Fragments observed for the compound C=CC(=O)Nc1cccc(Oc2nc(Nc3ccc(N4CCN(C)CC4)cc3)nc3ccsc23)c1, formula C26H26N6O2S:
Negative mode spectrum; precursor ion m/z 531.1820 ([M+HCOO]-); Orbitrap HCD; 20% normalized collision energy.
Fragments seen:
<162.0551, 0.15> <485.1753, 1.00>
